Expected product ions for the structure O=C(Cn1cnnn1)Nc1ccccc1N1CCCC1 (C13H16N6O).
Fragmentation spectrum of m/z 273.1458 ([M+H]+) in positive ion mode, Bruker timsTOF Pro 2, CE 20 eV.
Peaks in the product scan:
87.056 43
159.093 99 C10H11N2+
161.108 100 C10H13N2+
171.092 56 C11H11N2+
172.101 33 C11H12N2+
173.108 50 C11H13N2+
185.106 75 C12H13N2+
186.102 19
188.119 47
201.102 38 C12H13N2O+
210.103 23
230.131 51
Collision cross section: 159.7
